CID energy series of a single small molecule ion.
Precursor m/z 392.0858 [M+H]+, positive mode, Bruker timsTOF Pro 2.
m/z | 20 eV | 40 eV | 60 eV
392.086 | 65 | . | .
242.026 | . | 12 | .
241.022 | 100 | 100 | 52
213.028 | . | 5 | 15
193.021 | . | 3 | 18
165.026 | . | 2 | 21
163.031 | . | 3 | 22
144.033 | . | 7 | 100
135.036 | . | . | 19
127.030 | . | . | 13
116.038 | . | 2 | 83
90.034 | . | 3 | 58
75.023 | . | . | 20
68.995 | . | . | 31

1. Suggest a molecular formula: C18H12F3N3O4
2. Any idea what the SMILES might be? O=C(Nc1cccc2c1OCCO2)c1ccc(-c2noc(C(F)(F)F)n2)cc1
